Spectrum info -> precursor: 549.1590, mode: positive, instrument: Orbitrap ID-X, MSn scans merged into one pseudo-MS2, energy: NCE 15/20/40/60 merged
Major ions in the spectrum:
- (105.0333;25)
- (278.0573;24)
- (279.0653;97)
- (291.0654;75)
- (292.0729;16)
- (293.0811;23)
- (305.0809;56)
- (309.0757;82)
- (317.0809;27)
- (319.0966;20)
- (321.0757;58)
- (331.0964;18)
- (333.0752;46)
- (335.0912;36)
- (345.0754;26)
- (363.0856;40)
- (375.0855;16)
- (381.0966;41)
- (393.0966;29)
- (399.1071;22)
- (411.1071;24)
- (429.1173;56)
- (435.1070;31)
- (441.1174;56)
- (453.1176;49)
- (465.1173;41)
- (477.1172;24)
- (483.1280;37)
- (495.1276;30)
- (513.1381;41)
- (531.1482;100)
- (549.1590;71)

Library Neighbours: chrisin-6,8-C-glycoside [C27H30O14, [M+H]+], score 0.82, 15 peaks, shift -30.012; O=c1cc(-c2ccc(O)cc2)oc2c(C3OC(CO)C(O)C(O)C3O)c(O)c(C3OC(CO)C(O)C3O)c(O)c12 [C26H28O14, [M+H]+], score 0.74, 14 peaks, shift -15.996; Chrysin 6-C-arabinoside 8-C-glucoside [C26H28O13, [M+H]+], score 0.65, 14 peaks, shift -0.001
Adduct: [M+H]+
Formula: C26H28O13
Class: Flavonoids / Flavonoid glycosides
Groups: phenol; alcohol; benzene ring
Smiles: O=c1cc(-c2ccccc2)oc2c(C3OCC(O)C(O)C3O)c(O)c(C3OC(CO)C(O)C(O)C3O)c(O)c12
Name: Chrysin 6-C-glucoside 8-C-arabinoside
